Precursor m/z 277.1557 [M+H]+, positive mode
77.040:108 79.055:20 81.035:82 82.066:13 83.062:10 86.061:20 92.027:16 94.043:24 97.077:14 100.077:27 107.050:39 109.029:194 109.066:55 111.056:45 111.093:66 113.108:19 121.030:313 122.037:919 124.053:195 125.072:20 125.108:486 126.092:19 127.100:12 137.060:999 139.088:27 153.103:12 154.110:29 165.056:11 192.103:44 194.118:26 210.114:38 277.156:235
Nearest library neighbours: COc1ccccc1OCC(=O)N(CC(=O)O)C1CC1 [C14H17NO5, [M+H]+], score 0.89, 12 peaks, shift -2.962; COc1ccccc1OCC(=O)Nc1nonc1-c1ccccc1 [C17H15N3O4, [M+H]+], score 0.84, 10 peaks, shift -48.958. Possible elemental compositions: C12H21FN2O4 (-0.4 ppm), C8H20N8OS (+1.3 ppm), C15H20N2O3 (+3.7 ppm), C13H22F2N2S (+4.5 ppm), C13H17FN6 (-5.2 ppm); 14 CHNOPSFCl formulas within 10 ppm. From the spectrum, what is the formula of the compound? C15H20N2O3. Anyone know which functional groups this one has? amide, methoxy, nitrile, benzene ring. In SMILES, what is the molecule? C(C)(C#N)CN(CC)C(=O)COc1ccccc1OC. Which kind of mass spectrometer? Bruker timsTOF Pro 2. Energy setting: stepped 20/40/60 eV. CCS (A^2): 162.8.
